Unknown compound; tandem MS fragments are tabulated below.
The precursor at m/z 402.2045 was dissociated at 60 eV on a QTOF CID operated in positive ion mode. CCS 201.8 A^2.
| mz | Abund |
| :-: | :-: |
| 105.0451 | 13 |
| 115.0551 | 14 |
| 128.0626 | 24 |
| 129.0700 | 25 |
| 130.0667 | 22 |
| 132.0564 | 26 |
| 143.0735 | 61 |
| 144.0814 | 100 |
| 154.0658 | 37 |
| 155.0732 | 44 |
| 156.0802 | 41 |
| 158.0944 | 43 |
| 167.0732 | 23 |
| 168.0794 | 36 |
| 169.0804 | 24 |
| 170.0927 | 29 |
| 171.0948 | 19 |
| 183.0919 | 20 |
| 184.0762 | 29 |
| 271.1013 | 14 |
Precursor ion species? [M+H]+
Write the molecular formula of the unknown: C22H23N7O
Compound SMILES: CCCNC(=O)c1nnn(-c2cccc3c2CCN(c2ncccc2C#N)C3)c1C
